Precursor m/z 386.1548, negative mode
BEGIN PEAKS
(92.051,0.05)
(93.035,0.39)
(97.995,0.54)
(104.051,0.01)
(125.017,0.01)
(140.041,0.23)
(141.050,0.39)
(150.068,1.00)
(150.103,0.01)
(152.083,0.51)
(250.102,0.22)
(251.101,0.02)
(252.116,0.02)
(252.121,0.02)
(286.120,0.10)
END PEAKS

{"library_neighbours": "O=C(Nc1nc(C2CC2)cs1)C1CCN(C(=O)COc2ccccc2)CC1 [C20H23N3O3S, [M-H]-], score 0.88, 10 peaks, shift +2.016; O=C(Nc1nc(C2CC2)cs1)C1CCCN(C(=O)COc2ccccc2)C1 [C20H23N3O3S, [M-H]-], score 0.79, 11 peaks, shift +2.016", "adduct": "[M-H]-", "formula": "C20H25N3O3S", "smiles": "CC(C)c1csc(NC(=O)C2CCN(C(=O)COc3ccccc3)CC2)n1", "name": "1-(2-phenoxyacetyl)-N-[4-(propan-2-yl)-1,3-thiazol-2-yl]piperidine-4-carboxamide", "instrument": "Bruker timsTOF Pro 2", "collision_energy": "60 eV", "ccs": "204.9"}
